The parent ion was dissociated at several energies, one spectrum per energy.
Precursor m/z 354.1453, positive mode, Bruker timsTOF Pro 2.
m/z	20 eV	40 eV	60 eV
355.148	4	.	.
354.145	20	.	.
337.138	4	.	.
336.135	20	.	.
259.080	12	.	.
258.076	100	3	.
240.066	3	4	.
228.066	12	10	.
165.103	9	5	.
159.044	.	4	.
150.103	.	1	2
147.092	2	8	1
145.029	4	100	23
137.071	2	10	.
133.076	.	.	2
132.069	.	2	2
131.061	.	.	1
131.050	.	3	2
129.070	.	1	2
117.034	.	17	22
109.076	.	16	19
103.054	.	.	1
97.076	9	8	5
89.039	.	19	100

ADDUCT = [M+H]+
FRAGMENTS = 336.135 C19H18N3O3+, 258.076 C14H12NO4+, 228.066 C13H10NO3+, 145.029 C9H5O2+, 137.071 C7H9N2O+, 117.034 C8H5O+, 109.076 C6H9N2+
FORMULA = C19H19N3O4
NAME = N-[(2R,3S)-2-(1,5-dimethyl-1H-pyrazol-4-yl)oxolan-3-yl]-1-oxo-1H-isochromene-3-carboxamide
SMILES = Cc1c(C2OCCC2NC(=O)c2cc3ccccc3c(=O)o2)cnn1C
